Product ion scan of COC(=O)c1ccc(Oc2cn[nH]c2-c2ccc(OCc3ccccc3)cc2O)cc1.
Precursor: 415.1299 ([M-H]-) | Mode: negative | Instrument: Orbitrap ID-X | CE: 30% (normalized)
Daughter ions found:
mass | 134.024 | 189.029 | 268.060 | 269.067 | 324.073
I(rel) | 42 | 2 | 4 | 18 | 100
